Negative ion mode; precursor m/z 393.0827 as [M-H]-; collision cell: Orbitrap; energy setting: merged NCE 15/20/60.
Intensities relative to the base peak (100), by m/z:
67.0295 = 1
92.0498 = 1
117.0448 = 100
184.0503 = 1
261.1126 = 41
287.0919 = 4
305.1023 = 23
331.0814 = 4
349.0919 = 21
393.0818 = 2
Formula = C19H14N4O6
Smiles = O=C(O)c1cc(Nc2ccccc2C(=O)O)nc(Nc2ccccc2C(=O)O)n1
